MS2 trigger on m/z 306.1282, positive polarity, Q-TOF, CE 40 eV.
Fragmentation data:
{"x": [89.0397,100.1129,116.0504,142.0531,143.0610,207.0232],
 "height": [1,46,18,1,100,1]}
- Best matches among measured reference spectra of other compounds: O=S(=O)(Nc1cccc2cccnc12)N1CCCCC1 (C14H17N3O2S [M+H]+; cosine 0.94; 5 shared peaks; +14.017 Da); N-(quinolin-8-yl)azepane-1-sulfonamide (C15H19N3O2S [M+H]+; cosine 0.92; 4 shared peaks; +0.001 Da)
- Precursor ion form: [M+H]+
- Which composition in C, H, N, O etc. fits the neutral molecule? C15H19N3O2S
- Calculated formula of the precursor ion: C15H20N3O2S+
- Translate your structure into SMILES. c1ccc(NS(=O)(=O)N2CCC(C)CC2)c2ncccc12
